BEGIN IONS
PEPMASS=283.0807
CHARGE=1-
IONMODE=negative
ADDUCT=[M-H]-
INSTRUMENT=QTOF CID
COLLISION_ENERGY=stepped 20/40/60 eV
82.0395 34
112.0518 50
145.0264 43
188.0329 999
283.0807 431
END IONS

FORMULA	C12H11F3N4O
SMILES	Cc1nc(CNC(=O)c2ccc(C(F)(F)F)cc2)n[nH]1
